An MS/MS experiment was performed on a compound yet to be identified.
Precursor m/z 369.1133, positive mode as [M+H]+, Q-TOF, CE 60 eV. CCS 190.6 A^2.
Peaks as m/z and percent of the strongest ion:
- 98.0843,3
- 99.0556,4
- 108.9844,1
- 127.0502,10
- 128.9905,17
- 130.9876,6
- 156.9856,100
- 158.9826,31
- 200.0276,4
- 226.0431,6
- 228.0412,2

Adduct [M+H]+ -> M = 369.1133 - 1.0073 = 368.1060 Da
Formula: C16H18ClFN4O3, +2.4 ppm, RDBE 9 (one of 140 candidates at 10 ppm).
Main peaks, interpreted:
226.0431 C11H10ClFNO+, loss of C5H9N3O2
200.0276 C9H8ClFNO+, loss of C7H11N3O2
156.9856 C7H3ClFO+, loss of C9H16N4O2
128.9905 C6H3ClF+, loss of C10H16N4O3
127.0502 C5H7N2O2+, loss of C11H12ClFN2O
99.0556 C4H7N2O+, loss of C12H12ClFN2O2
The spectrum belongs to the C16H18ClFN4O3 compound O=C(c1cc(Cl)ccc1F)N1CCN(CC(=O)N2CCNC2=O)CC1.
Caveat: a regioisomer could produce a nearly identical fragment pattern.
